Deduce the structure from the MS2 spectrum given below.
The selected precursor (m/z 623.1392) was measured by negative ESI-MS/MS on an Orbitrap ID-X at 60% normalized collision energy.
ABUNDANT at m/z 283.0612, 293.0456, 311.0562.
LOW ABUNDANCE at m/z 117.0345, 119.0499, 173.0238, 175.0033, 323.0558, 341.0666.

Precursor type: [M+HCOO]-. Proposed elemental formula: C30H26O12. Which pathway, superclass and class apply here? Shikimates and Phenylpropanoids > Flavonoids > Flavones. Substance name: Vitexin 2''-O-p-coumarate. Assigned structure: O=C(C=Cc1ccc(O)cc1)OC1C(c2c(O)cc(O)c3c(=O)cc(-c4ccc(O)cc4)oc23)OC(CO)C(O)C1O.
